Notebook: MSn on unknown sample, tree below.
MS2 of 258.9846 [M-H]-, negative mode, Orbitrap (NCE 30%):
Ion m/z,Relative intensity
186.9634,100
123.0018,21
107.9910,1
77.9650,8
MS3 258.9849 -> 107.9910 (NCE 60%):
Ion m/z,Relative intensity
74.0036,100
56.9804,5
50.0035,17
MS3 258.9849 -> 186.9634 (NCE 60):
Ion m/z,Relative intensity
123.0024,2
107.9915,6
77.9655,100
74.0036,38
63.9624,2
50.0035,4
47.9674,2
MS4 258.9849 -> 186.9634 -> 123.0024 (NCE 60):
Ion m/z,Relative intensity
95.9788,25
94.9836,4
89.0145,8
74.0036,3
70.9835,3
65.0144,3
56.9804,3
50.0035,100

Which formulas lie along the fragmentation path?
C8H7N2O4S2- -(C3H5NO4S)-> C5H2NS-
C8H7N2O4S2- -(C3H4O2)-> C5H3N2O2S2-
{"formula": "C8H8N2O4S2", "smiles": "N#Cc1sccc1S(=O)(=O)NCCC(=O)O"}
